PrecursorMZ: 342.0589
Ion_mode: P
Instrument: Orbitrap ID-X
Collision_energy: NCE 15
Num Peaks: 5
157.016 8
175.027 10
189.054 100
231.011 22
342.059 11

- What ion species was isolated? [M+H]+
- Give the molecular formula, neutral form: C13H13ClFN5OS
- RDB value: 9
- Annotation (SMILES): Cc1c(Cl)c(C(=O)NNC(=S)Nc2ccc(F)cc2)nn1C
